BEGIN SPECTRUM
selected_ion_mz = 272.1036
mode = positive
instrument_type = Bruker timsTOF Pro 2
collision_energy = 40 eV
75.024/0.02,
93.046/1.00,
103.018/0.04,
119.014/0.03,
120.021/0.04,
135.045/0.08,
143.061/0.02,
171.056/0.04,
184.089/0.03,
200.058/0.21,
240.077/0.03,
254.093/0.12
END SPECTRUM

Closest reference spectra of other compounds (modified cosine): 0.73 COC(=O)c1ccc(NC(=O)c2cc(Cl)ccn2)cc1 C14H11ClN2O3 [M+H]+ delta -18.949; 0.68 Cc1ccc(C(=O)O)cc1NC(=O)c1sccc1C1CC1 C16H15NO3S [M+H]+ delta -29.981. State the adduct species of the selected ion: [M+H]+. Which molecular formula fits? C14H13N3O3. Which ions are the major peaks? 254.093 C14H12N3O2+; 135.045 C8H7O2+; 120.021 C5H2N3O+; 103.018 C7H3O+; 93.046 C5H5N2+. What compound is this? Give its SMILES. COC(=O)c1cccc(NC(=O)c2ccnc(C)n2)c1.
